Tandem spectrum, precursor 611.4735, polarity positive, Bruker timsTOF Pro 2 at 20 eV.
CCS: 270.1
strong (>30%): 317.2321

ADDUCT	[2M+Na]+
NEUTRAL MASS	294.2420
FORMULA	C16H30N4O
